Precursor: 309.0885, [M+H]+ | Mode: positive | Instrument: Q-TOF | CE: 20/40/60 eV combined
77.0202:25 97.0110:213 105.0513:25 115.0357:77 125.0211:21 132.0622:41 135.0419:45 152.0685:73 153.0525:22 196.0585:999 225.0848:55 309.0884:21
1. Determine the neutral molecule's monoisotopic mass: 308.0806
2. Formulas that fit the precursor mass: C9H16F4N2O3S (-1.8 ppm), C12H15F3N2O2S (+1.9 ppm), C15H9FN6O (-3.1 ppm), C14H16ClF3O2 (+6.9 ppm), C9H19F3N2O2S2 (-9.0 ppm); 66 CHNOPSFCl formulas within 10 ppm
3. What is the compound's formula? C12H15F3N2O2S
4. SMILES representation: O=C(NCc1cccs1)N1CCC(O)(C(F)(F)F)CC1
